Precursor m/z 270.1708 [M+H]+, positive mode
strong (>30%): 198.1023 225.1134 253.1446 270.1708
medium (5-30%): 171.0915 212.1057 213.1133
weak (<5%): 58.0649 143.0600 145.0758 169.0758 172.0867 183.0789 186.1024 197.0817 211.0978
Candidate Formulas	C11H24FNO5 (-1.2 ppm), C15H19N5 (-1.9 ppm), C14H23NO4 (+3.0 ppm); 5 CHNOPSFCl formulas within 5 ppm
Formula	C15H19N5
Fragments	253.1446 C15H17N4+; 225.1134 C13H13N4+; 198.1023 C12H12N3+
Neutral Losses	H3N (ammonia) to 253.1446
Groups	primary amine; benzene ring; imidazole
Smiles	Cc1ccc2nc(NCCCN)c3ncc(C)n3c2c1
Instrument	Orbitrap ID-X
Collision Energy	stepped or merged NCE 20/30/60
